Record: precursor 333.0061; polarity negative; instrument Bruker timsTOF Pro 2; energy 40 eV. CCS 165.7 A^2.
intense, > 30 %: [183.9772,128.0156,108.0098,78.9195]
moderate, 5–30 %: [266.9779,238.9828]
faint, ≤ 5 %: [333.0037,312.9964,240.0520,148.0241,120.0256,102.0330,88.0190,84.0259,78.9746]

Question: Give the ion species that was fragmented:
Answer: [M-H]-
Question: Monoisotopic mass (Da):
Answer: 334.0128
Question: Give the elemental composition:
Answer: C12H13BrF2N2O2
Question: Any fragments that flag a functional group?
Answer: 78.9195 = bromide
Question: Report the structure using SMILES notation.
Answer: c1cc(NC(=O)CNC(=O)C(C)(F)F)c(C)cc1Br
